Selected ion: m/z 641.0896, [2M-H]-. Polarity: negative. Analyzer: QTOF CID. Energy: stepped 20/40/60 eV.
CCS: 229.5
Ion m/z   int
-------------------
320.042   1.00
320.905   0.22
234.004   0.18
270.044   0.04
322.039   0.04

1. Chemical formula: C12H13F2NO5S
